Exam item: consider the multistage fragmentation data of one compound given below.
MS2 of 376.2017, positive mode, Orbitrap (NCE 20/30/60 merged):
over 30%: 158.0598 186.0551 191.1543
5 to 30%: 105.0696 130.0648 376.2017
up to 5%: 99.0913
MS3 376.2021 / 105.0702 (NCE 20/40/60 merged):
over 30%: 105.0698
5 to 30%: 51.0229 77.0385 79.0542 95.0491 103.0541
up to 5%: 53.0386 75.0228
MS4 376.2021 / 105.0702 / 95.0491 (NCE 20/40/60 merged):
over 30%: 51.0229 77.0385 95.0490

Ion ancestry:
C23H26N3O2+, minus C15H17N3O2 gives C8H9+
ADDUCT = [M+H]+
FORMULA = C23H25N3O2
SMILES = O=C(Cc1cc2ccccc2[nH]c1=O)N1CCN(CCc2ccccc2)CC1
